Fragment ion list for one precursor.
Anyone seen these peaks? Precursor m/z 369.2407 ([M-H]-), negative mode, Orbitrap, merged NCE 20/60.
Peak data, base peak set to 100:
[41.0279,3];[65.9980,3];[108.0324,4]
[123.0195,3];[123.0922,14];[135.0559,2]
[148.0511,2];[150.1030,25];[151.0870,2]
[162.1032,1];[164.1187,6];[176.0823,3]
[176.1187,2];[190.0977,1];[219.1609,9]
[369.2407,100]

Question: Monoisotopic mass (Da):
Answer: 370.2481
Question: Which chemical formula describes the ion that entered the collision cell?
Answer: C20H29N6O-
Question: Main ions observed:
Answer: 219.1609 C12H19N4-, 176.0823 C9H10N3O-, 164.1187 C9H14N3-, 150.1030 C8H12N3-, 123.0922 C7H11N2-
Question: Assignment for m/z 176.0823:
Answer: C9H10N3O-
Question: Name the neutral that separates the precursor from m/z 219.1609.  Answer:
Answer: C8H10N2O
Question: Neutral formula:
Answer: C20H30N6O
Question: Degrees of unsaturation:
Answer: 9
Question: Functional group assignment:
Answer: amide, aniline nitrogen, piperazine, pyrazole, pyrimidine
Question: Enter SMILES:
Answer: Cc1cc(N2CCN(C(=O)c3cn[nH]c3C(C)(C)C)CC2)nc(C(C)C)n1
